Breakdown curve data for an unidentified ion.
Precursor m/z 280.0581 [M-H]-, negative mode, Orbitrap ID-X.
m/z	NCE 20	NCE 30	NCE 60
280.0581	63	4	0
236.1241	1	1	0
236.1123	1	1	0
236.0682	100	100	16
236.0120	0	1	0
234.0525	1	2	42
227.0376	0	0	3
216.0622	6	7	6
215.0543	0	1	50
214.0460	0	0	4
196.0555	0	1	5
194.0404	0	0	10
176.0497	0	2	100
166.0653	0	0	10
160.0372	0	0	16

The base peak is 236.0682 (C13H9F3N-) when the collision energy is low and 176.0497 (C13H6N-) when it is high.
Fragments	236.0682 C13H9F3N-, 234.0525 C13H7F3N-, 215.0543 C13H7F2N-, 176.0497 C13H6N-, 160.0372 C7H5F3N-
Formula	C14H10F3NO2
Smiles	O=C(O)c1ccccc1Nc1cccc(C(F)(F)F)c1
Name	flufenamic acid
